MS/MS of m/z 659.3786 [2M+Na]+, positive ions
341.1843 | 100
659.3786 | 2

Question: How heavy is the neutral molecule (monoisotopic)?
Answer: 318.1943
Question: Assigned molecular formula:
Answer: C18H26N2O3
Question: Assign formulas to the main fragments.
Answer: 341.1843 C18H26N2NaO3+
Question: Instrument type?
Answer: Bruker timsTOF Pro 2
Question: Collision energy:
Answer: 20/40/60 eV combined
Question: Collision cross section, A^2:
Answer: 277.6
